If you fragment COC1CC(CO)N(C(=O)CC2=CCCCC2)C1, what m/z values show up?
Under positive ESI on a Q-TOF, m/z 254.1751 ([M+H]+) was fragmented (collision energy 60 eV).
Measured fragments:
67.0549/50.9 (C5H7+)
77.0392/55.1 (C6H5+)
79.0553/95.8 (C6H7+)
80.0503/46.2 (C5H6N+)
81.0708/84.4 (C6H9+)
82.0295/47.7 (C4H4NO+)
82.0657/90.6 (C5H8N+)
95.0863/100.0 (C7H11+)
CCS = 160.1
